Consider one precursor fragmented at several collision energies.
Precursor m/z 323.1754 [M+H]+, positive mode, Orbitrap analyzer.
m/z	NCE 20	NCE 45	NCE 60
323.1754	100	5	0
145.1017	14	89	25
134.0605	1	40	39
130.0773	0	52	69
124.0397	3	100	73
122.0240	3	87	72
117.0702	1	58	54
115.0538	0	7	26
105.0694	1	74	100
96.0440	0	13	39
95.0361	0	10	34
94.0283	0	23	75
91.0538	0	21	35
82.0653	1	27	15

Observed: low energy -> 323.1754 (C20H23N2O2+) base peak; high energy -> 105.0694 (C8H9+) base peak.
formula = C20H22N2O2
smiles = Cc1ccccc1C1CC(N(C(=O)c2cncc(O)c2)C2CC2)C1
